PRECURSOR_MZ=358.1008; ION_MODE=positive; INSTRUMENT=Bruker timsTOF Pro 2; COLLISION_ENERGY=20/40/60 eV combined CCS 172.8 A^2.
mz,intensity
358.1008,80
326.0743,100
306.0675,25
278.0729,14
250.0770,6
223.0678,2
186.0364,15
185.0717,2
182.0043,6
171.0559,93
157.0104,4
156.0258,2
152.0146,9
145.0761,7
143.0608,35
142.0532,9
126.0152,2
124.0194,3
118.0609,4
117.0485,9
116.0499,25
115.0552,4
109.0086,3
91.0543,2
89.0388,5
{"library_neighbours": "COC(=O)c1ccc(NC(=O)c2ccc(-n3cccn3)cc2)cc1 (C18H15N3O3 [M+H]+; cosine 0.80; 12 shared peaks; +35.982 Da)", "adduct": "[M+H]+", "formula": "C18H13F2N3O3", "fragments": "326.0743 C17H10F2N3O2+, 306.0675 C17H9FN3O2+, 278.0729 C16H9FN3O+, 186.0364 C8H6F2NO2+, 143.0608 C9H7N2+", "groups": "ester; amide; methoxy; benzene ring; pyrazole; aryl fluoride", "smiles": "COC(=O)c1cc(NC(=O)c2ccc(-n3cccn3)cc2)c(F)cc1F"}
